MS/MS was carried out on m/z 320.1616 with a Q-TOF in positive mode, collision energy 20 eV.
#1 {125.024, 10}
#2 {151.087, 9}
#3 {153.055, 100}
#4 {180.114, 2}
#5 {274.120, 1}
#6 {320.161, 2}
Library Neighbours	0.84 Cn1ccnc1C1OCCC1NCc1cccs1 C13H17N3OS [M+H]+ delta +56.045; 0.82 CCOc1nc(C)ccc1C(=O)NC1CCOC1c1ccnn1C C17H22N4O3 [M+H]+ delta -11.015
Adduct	[M+H]+
Formula	C16H21N3O4
Fragments	153.055 C8H9O3+; 151.087 C8H11N2O+; 125.024 C6H5O3+
Rdbe	8
Smiles	CCOC(=O)c1ccc(CNC(=O)c2cc(C(C)C)n(C)n2)o1
